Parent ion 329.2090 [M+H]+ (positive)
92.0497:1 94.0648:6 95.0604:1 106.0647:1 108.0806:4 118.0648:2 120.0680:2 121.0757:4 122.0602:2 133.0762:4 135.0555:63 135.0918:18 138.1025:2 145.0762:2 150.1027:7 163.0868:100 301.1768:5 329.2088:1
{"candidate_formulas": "C17H24N6O (+1.7 ppm), C22H26F2 (+4.5 ppm), C11H26F2N6O3 (-5.2 ppm), C16H28N2O5 (+5.8 ppm), C19H33ClS (+7.8 ppm); 26 CHNOPSFCl formulas within 10 ppm", "formula": "C17H24N6O", "smiles": "Cn1cc(C(=O)NCc2nnc3n2CCCCC3)c(C2CCC2)n1", "name": "3-cyclobutyl-1-methyl-N-({5H,6H,7H,8H,9H-[1,2,4]triazolo[4,3-a]azepin-3-yl}methyl)-1H-pyrazole-4-carboxamide", "instrument": "Bruker timsTOF Pro 2", "collision_energy": "40 eV", "ccs": "186.4"}
